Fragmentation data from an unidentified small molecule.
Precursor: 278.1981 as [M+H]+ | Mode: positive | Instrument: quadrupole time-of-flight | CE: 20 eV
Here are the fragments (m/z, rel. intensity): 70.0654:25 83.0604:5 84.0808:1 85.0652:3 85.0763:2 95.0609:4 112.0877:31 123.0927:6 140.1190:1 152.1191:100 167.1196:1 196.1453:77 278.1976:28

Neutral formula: C14H23N5O
Structural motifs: secondary amine, pyrazole
Compound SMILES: CCCCc1nc(CNC(C)Cn2cc(C)cn2)no1
